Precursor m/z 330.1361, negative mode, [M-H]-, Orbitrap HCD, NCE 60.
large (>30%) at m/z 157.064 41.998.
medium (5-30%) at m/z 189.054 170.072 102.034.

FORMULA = C19H17N5O
SMILES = Cn1c(CCNC(=O)c2cccc(C#N)c2)nnc1-c1ccccc1
